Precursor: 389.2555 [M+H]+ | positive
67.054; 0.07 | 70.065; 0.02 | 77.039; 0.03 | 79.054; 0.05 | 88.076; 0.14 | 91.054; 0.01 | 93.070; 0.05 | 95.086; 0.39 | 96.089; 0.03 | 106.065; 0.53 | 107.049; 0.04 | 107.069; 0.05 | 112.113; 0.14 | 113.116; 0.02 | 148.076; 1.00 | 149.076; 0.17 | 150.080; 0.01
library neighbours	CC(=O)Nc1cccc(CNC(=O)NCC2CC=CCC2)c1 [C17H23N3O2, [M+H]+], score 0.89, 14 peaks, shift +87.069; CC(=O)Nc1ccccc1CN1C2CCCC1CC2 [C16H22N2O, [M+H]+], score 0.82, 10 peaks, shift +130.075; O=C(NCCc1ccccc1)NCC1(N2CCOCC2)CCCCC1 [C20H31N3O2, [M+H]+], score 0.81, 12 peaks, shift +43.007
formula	C21H32N4O3
fragments	148.076 C9H10NO+, 112.113 C7H14N+, 106.065 C7H8N+, 95.086 C7H11+, 88.076 C4H10NO+
smiles	CC(=O)Nc1cccc(CNC(=O)NCC2(N3CCOCC3)CCCCC2)c1
instrument	Bruker timsTOF Pro 2
collision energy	60 eV
ccs	188.4
